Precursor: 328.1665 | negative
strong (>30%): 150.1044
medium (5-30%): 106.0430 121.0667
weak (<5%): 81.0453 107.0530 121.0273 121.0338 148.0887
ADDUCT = [M-H]-
NEUTRAL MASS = 329.1739
CANDIDATE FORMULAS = C18H23N3O3 (-0.5 ppm), C13H24ClN7O (+2.1 ppm), C11H28FN5OS2 (+5.6 ppm); 34 CHNOPSFCl formulas within 10 ppm
FORMULA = C18H23N3O3
FRAGMENTS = 150.1044 C8H12N3-, 121.0667 C8H9O-, 106.0430 C5H4N3-
SMILES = COc1cccc(COCC(=O)N2CCCC(c3ccn[nH]3)C2)c1
INSTRUMENT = Bruker timsTOF Pro 2
COLLISION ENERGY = 40 eV
CCS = 177.2
